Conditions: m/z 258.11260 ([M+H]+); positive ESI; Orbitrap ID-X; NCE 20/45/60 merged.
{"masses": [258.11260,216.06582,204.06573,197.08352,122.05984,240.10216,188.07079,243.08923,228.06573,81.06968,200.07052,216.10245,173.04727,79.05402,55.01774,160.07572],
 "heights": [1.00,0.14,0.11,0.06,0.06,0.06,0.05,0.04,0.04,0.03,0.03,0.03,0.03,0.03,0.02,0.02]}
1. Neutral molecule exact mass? 257.1052
2. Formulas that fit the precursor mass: C15H15NO3 (+0.5 ppm), C7H19N3O5S (+3.0 ppm), C9H21Cl2N3O (-3.3 ppm); 12 CHNOPSFCl formulas within 5 ppm
3. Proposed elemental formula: C15H15NO3
4. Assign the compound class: Quinolones and derivatives
5. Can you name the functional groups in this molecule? methoxy, benzene ring, pyridine
6. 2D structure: COc1ccc2[nH]c(=O)c3c(c2c1)OC(C)(C)C=C3
7. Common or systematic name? Haplamine
